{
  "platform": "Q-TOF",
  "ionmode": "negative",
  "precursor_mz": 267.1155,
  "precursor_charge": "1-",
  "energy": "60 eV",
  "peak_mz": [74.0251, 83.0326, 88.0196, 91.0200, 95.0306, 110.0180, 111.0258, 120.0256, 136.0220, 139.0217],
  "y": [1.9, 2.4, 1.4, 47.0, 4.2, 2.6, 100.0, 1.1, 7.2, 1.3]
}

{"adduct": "[M-H]-", "formula": "C13H17FN2O3", "groups": "amide, phenol, benzene ring, aryl fluoride", "smiles": "CC(C)CNC(=O)CNC(=O)c1cc(F)ccc1O", "name": "2-[(5-fluoro-2-hydroxyphenyl)formamido]-N-(2-methylpropyl)acetamide"}
